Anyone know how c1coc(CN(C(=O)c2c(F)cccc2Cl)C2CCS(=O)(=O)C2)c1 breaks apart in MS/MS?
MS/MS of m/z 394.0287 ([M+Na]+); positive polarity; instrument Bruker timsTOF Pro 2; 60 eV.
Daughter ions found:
81.0333	100
113.0587	8
126.0339	11
